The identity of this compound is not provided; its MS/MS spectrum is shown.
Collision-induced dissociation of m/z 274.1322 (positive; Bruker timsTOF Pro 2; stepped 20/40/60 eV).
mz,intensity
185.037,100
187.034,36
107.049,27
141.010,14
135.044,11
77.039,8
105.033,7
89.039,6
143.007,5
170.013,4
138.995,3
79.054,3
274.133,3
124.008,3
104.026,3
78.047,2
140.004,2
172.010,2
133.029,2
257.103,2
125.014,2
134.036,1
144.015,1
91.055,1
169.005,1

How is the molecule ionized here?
[M+H]+
Give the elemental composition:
C12H20ClN3O2
Enter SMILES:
COc1ccc(CNC(CN)CN)c(Cl)c1OC
